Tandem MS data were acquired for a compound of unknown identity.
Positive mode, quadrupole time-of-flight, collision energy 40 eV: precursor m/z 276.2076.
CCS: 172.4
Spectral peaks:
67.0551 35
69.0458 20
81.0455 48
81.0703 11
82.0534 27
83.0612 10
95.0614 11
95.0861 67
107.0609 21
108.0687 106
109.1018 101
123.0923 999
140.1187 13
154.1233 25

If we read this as [M+H]+, the neutral should be 276.2076 - 1.0073 = 275.2003 Da.
Only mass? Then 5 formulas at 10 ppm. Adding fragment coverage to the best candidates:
C16H25N3O +2.0 ppm, 90%
C13H26FN3O2 -2.1 ppm, 15%
C14H30NO2P -4.0 ppm, 14%
C9H22FN9 +7.6 ppm, 87%
Best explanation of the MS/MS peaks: C16H25N3O (+2.0 ppm, RDBE 6).
Annotated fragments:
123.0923 C7H11N2+, loss of C9H15NO
109.1018 C8H13+, loss of C8H13N3O
108.0687 C6H8N2+, loss of C10H18NO
95.0861 C7H11+, loss of C9H15N3O
81.0455 C4H5N2+, loss of C12H21NO
67.0551 C5H7+, loss of C11H19N3O
The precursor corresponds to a C16H25N3O species with structure CC(C)C(NC(=O)CC1CC2CCC1C2)c1ncc[nH]1.
